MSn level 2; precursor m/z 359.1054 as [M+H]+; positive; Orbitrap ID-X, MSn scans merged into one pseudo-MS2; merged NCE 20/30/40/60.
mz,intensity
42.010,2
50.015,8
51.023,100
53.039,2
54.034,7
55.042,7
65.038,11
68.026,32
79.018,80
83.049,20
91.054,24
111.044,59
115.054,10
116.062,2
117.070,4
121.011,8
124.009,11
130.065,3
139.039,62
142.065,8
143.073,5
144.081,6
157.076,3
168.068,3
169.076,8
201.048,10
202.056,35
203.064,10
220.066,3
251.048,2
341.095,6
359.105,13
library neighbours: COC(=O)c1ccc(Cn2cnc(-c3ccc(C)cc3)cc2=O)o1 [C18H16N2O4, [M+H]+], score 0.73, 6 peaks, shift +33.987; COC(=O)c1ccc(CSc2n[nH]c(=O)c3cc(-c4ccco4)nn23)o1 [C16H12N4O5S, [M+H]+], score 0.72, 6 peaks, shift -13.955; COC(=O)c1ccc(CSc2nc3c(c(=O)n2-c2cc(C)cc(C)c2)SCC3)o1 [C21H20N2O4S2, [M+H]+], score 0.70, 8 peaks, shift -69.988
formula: C18H18N2O4S
fragments: 139.039 C7H7O3+; 79.018 C5H3O+; 51.023 C4H3+
rdbe: 11
smiles: COC(=O)c1ccc(CSc2ncc(CO)n2Cc2ccccc2)o1
